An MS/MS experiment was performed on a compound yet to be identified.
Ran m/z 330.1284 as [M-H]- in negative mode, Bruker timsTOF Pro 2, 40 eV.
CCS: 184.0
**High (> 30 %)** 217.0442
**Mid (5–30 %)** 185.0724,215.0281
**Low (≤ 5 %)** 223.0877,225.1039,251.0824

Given [M-H]-, one obtains M = 330.1284 + 1.0073 = 331.1357 Da.
formula_candidates=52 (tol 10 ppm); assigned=C17H21N3O2S; error=+0.7 ppm; rdbe=9
Going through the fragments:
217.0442 C11H9N2OS-, loss of C6H11NO
215.0281 C11H7N2OS-, loss of C6H13NO
185.0724 C11H9N2O-, loss of C6H11NOS
Possible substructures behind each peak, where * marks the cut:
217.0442 *Sc1nc(=O)c(C)c(-c2ccccc2)[nH]1
215.0281 *Sc1nc(=O)c(C)c(-c2ccccc2)[nH]1
185.0724 *c1nc(=O)c(C)c(-c2ccccc2)[nH]1
The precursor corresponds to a C17H21N3O2S species with structure Cc1c(-c2ccccc2)[nH]c(SCCCC(=O)N(C)C)nc1=O.
